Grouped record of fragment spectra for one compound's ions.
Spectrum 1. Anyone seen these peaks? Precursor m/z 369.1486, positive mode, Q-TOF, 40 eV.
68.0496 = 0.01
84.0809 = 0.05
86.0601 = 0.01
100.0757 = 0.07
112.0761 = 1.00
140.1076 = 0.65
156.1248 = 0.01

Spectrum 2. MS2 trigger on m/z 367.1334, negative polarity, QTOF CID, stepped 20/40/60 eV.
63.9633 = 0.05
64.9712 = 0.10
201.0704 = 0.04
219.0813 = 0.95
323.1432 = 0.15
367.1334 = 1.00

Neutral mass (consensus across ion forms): 368.1413 from 369.1486 as [M+H]+; 368.1407 from 367.1334 as [M-H]-
- Molecular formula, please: C17H24N2O5S
- Write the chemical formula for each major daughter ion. from the [M-H]- precursor, 323.1432 C16H23N2O3S-; 201.0704 C8H13N2O2S-; 64.9712 HO2S-; 63.9633 O2S-
- Annotated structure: Cc1cc(C(=O)O)cc(S(=O)(=O)NCC2(N3CCOCC3)CC2)c1C
